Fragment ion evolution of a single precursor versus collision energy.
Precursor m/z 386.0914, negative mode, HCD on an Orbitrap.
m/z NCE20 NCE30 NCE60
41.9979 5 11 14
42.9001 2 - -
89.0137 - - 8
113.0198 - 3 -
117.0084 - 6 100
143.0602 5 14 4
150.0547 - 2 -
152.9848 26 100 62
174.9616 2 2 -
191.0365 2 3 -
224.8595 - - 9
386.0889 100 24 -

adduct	[M-H]-
fragments	152.9848 C6H2ClN2O-, 143.0602 C9H7N2-, 41.9979 CNO-
formula	C19H18ClN3O4
smiles	O=C1Nc2nc(Cl)ccc2C2(CCN(C(=O)OCc3ccccc3)CC2)O1
